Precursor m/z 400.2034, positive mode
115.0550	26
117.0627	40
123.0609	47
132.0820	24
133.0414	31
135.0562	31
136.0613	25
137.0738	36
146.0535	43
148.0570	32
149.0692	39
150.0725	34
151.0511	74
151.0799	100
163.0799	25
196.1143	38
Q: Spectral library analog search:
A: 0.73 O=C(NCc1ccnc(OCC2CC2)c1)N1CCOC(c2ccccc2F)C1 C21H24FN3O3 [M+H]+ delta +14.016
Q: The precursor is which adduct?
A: [M+H]+
Q: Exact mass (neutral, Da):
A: 399.1958
Q: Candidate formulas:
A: C22H26FN3O3 (+0.8 ppm), C18H30F4NO2P (+2.7 ppm), C14H33N5O4S2 (-3.2 ppm), C12H30N7O6P (-8.5 ppm), C17H32ClF2N3OS (+9.7 ppm); 79 CHNOPSFCl formulas within 10 ppm
Q: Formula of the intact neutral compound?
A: C22H26FN3O3
Q: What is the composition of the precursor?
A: C22H27FN3O3+
Q: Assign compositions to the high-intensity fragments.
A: 196.1143 C11H15FNO+; 163.0799 C10H10FN+; 151.0799 C9H10FN+; 150.0725 C9H9FN+; 148.0570 C9H7FN+; 123.0609 C8H8F+
Q: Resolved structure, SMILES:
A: Cc1cc(C2CN(C(=O)NCc3ccnc(OCC4CC4)c3)CCO2)ccc1F
Q: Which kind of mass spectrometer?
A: Bruker timsTOF Pro 2
Q: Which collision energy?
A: 60 eV
Q: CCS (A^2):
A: 201.9
